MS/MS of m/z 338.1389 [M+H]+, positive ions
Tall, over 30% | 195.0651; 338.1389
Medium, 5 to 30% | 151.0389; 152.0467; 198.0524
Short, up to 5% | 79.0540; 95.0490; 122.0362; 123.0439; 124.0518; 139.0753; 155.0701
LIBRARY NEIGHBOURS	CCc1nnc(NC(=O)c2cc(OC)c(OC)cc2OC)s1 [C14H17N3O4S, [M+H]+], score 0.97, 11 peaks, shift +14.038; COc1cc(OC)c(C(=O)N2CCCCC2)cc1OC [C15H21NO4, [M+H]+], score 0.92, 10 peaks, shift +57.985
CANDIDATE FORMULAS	C20H19NO4 (+0.6 ppm), C15H22F3NO2S (-2.1 ppm), C12H23N3O6S (+2.6 ppm), C15H20ClN5O2 (+3.2 ppm), C21H20FNS (+4.7 ppm); 26 CHNOPSFCl formulas within 5 ppm
FORMULA	C20H19NO4
SMILES	COc1cc(OC)c(C(=O)Nc2cccc3ccccc23)cc1OC
NAME	2,4,5-trimethoxy-N-(1-naphthyl)benzamide
INSTRUMENT	Orbitrap ID-X
COLLISION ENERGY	stepped or merged NCE 15/20/30/60
